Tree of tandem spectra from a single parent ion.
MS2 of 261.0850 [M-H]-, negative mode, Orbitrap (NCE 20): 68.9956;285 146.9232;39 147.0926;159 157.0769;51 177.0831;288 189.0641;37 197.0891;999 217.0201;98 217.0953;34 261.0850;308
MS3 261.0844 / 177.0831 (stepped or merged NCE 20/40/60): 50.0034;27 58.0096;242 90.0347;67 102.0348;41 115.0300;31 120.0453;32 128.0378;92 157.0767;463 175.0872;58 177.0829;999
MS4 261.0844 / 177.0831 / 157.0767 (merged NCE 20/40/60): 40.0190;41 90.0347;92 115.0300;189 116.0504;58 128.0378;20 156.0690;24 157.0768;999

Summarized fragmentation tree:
C11H12F3N2O2-, minus CH2F2O2 gives C10H10FN2-, minus FH gives C10H9N2-
1. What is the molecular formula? C11H13F3N2O2
2. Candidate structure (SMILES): CCC(C(=O)O)n1nc(C(F)(F)F)c2c1CCC2
